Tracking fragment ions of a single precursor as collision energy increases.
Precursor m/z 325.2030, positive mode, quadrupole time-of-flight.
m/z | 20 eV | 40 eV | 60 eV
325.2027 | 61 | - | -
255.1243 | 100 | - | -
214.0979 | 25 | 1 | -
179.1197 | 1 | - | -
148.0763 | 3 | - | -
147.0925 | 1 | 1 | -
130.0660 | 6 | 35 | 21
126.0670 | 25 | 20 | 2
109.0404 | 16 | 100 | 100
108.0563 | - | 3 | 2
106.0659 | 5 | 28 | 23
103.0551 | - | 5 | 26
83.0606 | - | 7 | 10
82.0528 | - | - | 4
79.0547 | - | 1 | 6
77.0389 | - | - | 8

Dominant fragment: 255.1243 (C14H15N4O+) at low energy, 109.0404 (C5H5N2O+) at high energy.
- What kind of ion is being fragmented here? [M+H]+
- Can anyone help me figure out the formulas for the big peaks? 255.1243 C14H15N4O+; 214.0979 C12H12N3O+; 130.0660 C9H8N+; 126.0670 C5H8N3O+; 109.0404 C5H5N2O+; 106.0659 C7H8N+; 103.0551 C8H7+; 83.0606 C4H7N2+
- Molecular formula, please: C19H24N4O
- Write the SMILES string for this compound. CCC(CC)n1ncc(C(=O)NC(CC#N)c2ccccc2)c1C
